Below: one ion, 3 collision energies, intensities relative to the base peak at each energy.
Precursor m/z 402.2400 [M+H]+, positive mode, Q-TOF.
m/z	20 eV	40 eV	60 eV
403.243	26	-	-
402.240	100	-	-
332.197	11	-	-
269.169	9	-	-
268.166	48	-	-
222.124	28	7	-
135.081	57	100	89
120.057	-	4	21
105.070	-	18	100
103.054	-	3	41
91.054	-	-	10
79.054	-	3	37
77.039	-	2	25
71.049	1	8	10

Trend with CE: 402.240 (C22H32N3O4+) dominant early, 105.070 (C8H9+) dominant late.
Q: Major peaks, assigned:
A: 332.197 C18H26N3O3+, 268.166 C13H22N3O3+, 222.124 C11H16N3O2+, 135.081 C9H11O+, 105.070 C8H9+, 103.054 C8H7+, 79.054 C6H7+, 77.039 C6H5+
Q: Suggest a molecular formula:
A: C22H31N3O4
Q: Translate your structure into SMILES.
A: CCOC1(c2nc(C3CCCO3)no2)CCN(C(C)c2cccc(OC)c2)CC1
